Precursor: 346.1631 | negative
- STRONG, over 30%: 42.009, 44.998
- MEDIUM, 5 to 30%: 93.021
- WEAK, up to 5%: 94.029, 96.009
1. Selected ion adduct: [M+HCOO]-
2. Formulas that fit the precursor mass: C14H19N7O (-0.7 ppm), C14H27N3S2 (+0.9 ppm), C9H19F4N7 (+3.6 ppm), C11H25F2N3O2S (+4.5 ppm); 9 CHNOPSFCl formulas within 5 ppm
3. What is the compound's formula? C14H19N7O
4. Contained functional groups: benzene ring, imidazole
5. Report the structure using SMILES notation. Cn1c(=O)n(C)c2cc(CNc3nnnn3CCC)ccc21
6. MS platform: Orbitrap ID-X
7. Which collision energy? 60% (normalized)
